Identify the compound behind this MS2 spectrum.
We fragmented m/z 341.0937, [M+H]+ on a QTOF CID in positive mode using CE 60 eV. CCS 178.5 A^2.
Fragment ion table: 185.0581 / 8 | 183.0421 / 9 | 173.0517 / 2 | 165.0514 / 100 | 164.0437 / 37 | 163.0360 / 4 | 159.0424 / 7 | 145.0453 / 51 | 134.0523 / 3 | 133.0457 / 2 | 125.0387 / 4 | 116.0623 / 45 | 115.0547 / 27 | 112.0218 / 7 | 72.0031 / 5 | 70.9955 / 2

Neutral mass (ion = [M+H]+): 341.0937 - 1.0073 = 340.0864 Da.
Accurate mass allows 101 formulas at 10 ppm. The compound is C16H15F3N2OS (+2.1 ppm, 9 rings plus double bonds).
Identify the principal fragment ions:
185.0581 C10H8F3+, loss of C6H8N2OS
183.0421 C10H6F3+, loss of C6H10N2OS
165.0514 C10H7F2+, loss of C6H9FN2OS
164.0437 C10H6F2+, loss of C6H10FN2OS
145.0453 C10H6F+, loss of C6H10F2N2OS
116.0623 C9H8+, loss of C7H8F3N2OS
115.0547 C9H7+, loss of C7H9F3N2OS
The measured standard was N-[(4-methyl-1,3-thiazol-2-yl)methyl]-1-[3-(trifluoromethyl)phenyl]cyclopropane-1-carboxamide (C16H15F3N2OS), SMILES Cc1csc(CNC(=O)C2(c3cccc(C(F)(F)F)c3)CC2)n1.
